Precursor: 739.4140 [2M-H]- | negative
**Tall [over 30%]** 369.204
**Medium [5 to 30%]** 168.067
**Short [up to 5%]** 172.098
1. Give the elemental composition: C18H30N2O6
2. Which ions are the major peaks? 369.204 C18H29N2O6-; 168.067 C8H10NO3-
3. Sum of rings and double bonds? 5
4. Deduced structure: CCOC(=O)C1(COC)CCN(C(=O)NC2CCC(C(=O)O)CC2)CC1
5. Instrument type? Bruker timsTOF Pro 2
6. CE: stepped 20/40/60 eV
7. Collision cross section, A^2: 273.9
